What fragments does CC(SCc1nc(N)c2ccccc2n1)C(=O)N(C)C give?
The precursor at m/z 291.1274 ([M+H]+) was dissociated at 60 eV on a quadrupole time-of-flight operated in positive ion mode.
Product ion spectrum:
{"mzs": [92.0500, 102.0345, 119.0613, 129.0456, 143.0613, 146.0719, 159.0797, 173.0173, 190.0441], "intensities": [0.04, 0.13, 0.27, 1.00, 0.07, 0.05, 0.12, 0.05, 0.16]}
